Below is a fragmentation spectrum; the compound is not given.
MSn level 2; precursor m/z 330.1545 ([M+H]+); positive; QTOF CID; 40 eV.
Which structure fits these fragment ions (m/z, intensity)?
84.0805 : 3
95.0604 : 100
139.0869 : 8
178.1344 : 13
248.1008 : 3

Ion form [M+H]+; neutral M computed as 330.1545 - 1.0073 = 329.1472.
Elemental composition C14H18F3N5O (+2.7 ppm, RDBE 7), picked from 39 formulas within 10 ppm.
Interpreting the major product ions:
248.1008 C10H13F3N3O+, loss of C4H6N2
178.1344 C10H16N3+, loss of C4H3F3N2O
139.0869 C7H11N2O+, loss of C7H8F3N3
95.0604 C5H7N2+, loss of C9H12F3N3O
Product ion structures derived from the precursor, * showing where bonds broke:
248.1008 *CN1CCCCC1c1nnc(CC(F)(F)F)o1
178.1344 *C1CCCCN1Cc1ccnn1C
95.0604 *Cc1ccnn1C
Final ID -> Cn1nccc1CN1CCCCC1c1nnc(CC(F)(F)F)o1 | C14H18F3N5O
